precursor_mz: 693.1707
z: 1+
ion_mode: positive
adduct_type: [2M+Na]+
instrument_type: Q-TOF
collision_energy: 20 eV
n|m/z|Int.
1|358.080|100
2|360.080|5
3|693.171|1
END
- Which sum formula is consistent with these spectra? C16H15F2N3OS
- What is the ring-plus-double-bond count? 10
